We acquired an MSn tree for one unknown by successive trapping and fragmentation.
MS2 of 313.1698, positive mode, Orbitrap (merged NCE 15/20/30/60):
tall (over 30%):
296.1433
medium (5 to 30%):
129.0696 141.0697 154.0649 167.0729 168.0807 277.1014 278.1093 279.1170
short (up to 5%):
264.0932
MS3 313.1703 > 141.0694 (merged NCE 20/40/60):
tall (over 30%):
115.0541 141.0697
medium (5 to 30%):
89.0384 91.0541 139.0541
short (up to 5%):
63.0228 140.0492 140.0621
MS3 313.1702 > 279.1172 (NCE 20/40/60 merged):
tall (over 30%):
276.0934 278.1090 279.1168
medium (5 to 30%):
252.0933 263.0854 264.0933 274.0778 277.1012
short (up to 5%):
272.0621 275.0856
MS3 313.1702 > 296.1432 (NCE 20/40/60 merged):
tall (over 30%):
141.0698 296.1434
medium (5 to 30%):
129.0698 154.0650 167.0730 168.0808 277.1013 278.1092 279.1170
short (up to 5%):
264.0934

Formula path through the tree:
C22H21N2+ -(C11H12N2)-> C11H9+
C22H21N2+ -(H6N2)-> C22H15+
C22H21N2+ -(H3N)-> C22H18N+
ADDUCT	[M+H]+
FORMULA	C22H20N2
SMILES	NC(c1ccc2ccccc2c1)C(N)c1ccc2ccccc2c1
